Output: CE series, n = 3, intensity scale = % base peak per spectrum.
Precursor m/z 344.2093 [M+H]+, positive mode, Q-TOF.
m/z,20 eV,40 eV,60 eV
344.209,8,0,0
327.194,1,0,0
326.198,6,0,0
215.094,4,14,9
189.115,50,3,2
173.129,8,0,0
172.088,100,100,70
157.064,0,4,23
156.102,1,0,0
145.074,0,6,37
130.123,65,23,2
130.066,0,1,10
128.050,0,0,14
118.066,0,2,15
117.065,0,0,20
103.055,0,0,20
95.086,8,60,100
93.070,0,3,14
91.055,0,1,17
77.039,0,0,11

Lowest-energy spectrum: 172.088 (C10H10N3+) on top. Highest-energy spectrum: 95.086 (C7H11+) on top.
Q: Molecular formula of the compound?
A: C18H25N5O2
Q: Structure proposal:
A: CC(NC(=O)NC1CCCCC1CO)c1cccc(-n2cncn2)c1
